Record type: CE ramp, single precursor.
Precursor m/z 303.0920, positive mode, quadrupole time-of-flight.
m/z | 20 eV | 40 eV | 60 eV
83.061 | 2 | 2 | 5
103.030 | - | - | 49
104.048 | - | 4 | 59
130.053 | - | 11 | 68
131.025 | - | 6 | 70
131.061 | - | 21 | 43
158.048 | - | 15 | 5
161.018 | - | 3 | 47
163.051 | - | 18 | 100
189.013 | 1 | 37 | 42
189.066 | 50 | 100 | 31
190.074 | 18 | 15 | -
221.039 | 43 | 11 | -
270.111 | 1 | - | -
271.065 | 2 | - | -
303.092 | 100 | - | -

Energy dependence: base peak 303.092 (C14H15N4O2S+) at low CE -> 163.051 (C8H7N2O2+) at high CE.
{"adduct": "[M+H]+", "formula": "C14H14N4O2S", "smiles": "c1(C(=O)OC)cccn2cc(CSc3nccn3C)nc12"}
